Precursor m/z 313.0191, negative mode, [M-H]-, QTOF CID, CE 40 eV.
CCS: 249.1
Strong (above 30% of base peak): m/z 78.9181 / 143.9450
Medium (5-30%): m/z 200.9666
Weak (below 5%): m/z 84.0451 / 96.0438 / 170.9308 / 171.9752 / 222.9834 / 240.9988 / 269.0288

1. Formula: C12H15BrN2O3
2. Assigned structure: CCn1cc(Br)cc1C(=O)N(CC(=O)O)C1CC1
